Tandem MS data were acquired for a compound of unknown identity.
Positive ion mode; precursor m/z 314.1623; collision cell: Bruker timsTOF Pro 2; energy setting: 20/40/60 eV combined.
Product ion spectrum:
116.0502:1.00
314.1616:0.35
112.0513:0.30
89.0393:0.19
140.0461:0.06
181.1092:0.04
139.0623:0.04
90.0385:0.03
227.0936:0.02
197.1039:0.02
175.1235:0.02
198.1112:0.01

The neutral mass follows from [M+H]+ as 314.1623 - 1.0073 = 313.1550 Da.
Against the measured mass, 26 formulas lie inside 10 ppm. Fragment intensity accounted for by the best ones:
C13H20FN5O3 0.0 ppm, 97%
C14H24N3O3P -1.6 ppm, 99%
C16H19N5O2 +3.7 ppm, 99%
C11H20ClN9 +6.4 ppm, 99%
C13H23N5O2S -7.1 ppm, 99%
Fragment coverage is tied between C16H19N5O2 and C11H20ClN9; the assignment is C16H19N5O2 (+3.7 ppm, RDBE 10).
Given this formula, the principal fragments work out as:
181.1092 C8H13N4O+, loss of C8H7NO
140.0461 C5H6N3O2+, loss of C11H14N2
116.0502 C8H6N+, loss of C8H14N4O2
112.0513 C4H6N3O+, loss of C12H14N2O
89.0393 C7H5+, loss of C9H15N5O2
Bond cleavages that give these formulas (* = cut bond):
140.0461 *C(=O)Cn1ncn(C)c1=O
116.0502 *Cc1ccc(C#N)cc1
112.0513 *Cn1ncn(C)c1=O
89.0393 *Cc1ccc(*)cc1
Record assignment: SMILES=N#Cc1ccc(CN(CCC)C(=O)Cn2ncn(C)c2=O)cc1; formula=C16H19N5O2
